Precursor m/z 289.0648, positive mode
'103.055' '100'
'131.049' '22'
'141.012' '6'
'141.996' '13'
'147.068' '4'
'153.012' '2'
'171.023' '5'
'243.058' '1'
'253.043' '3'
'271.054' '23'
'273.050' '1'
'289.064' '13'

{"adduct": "[M+H-CH3OH]+", "candidate_formulas": "C13H10F2N6O2 (+1.3 ppm), C15H16N2O4S (+2.1 ppm), C20H13FO3 (-3.5 ppm), C10H22FO6PS (-6.7 ppm); 78 CHNOPSFCl formulas within 10 ppm", "formula": "C15H16N2O4S", "fragments": "271.054 C14H11N2O2S+, 141.996 C5H4NO2S+, 141.012 C5H5N2OS+, 131.049 C9H7O+, 103.055 C8H7+", "smiles": "COC(C)(C(=O)NCc1nc(C(=O)O)cs1)c1ccccc1", "instrument": "Bruker timsTOF Pro 2", "collision_energy": "20 eV", "ccs": "166.3"}
